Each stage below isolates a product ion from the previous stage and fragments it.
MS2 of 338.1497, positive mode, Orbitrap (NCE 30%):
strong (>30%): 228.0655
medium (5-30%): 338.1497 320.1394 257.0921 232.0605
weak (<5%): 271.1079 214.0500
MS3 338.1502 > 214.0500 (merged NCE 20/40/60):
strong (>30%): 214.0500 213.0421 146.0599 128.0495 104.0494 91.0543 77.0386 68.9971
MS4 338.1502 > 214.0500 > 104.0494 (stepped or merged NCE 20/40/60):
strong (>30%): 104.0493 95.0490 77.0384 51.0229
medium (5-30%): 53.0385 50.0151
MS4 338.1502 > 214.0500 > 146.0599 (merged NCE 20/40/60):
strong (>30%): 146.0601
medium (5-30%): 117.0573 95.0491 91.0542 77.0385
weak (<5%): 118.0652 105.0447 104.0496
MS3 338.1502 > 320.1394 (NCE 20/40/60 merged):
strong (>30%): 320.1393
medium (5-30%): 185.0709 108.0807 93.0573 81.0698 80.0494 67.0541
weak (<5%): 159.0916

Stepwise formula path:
C19H20N3O3+ -(C7H12N2)-> C12H8NO3+
C19H20N3O3+ -(H2O)-> C19H18N3O2+
Which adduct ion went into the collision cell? [M+H]+. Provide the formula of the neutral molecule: C19H19N3O3. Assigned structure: COc1cc(=O)n(-c2ccccc2)cc1C(=O)NCCn1cccc1.
